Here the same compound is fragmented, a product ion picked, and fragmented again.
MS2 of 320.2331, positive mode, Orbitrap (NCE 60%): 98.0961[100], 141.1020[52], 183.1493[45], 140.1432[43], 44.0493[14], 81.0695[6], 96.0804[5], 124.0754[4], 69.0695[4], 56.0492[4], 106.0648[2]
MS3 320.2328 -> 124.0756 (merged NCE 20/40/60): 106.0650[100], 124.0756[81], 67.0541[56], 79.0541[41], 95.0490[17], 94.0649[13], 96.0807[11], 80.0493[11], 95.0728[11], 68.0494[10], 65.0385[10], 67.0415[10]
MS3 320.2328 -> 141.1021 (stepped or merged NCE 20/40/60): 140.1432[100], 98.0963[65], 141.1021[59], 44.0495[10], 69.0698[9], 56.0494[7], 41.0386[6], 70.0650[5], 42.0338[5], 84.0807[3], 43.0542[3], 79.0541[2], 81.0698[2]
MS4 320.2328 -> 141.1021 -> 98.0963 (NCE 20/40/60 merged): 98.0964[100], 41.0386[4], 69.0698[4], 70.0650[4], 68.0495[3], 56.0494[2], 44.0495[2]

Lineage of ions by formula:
C18H30N3O2+ -(C11H20N2O)-> C7H10NO+
C18H30N3O2+ -(C11H17NO)-> C7H13N2O+ -(CHNO)-> C6H12N+
- Name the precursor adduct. [M+H]+
- What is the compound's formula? C18H29N3O2
- SMILES: CC(C)N1CCC(CNC(=O)NCCOc2ccccc2)CC1
